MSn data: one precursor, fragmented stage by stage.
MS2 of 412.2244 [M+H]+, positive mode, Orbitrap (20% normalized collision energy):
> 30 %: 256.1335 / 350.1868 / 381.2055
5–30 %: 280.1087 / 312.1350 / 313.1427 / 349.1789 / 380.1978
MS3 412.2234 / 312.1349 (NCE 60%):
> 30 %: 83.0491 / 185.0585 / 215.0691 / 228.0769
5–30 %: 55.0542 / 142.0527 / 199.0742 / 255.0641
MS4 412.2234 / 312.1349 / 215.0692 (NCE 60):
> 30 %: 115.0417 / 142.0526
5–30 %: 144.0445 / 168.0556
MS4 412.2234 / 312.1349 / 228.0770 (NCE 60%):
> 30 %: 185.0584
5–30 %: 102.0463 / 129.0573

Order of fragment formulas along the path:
C23H30N3O4+, minus C6H12O gives C17H18N3O3+, minus C5H8O gives C12H10N3O2+
Q: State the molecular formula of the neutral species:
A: C23H29N3O4
Q: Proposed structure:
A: CC(C)C1C(=O)NC23N(OC)c4ccccc4C2(C(C)(C)C=C)C=C(OC)C(=O)N13
